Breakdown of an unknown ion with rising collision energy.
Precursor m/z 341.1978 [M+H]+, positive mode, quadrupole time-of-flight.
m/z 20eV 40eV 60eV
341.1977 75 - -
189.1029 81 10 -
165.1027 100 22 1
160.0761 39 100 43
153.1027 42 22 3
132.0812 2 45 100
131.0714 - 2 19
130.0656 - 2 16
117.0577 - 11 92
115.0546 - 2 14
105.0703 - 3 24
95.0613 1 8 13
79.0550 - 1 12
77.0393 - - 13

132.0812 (C9H10N+) becomes the base peak at high energy, while 165.1027 (C9H13N2O+) holds that role at low energy.
State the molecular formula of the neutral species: C19H24N4O2. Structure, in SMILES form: Cc1nc(C2CC2)ccc1C(=O)NCC1CCOC1c1cnn(C)c1.
